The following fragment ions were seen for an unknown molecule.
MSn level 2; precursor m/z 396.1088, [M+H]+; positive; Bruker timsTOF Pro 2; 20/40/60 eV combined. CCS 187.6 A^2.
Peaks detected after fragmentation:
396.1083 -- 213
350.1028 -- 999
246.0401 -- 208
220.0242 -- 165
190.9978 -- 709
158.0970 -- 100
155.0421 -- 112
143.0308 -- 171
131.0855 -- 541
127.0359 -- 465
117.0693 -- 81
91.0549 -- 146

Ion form [M+H]+; neutral M computed as 396.1088 - 1.0073 = 395.1015.
Mass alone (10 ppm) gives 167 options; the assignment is C19H19F2NO4S, error +3.1 ppm, RDBE 10.
Explaining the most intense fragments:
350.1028 C18H18F2NO2S+, loss of formic acid (or H2O + CO) (CH2O2)
246.0401 C10H10F2NO2S+, loss of C9H10O2
220.0242 C8H8F2NO2S+, loss of C11H12O2
190.9978 C7H5F2O2S+, loss of C12H15NO2
158.0970 C11H12N+, loss of C8H8F2O4S
131.0855 C10H11+, loss of C9H9F2NO4S
127.0359 C7H5F2+, loss of C12H15NO4S
Structure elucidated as Cc1ccc(S(=O)(=O)N2CCC(C(=O)O)(c3ccccc3)CC2)c(F)c1F; its formula is C19H19F2NO4S.
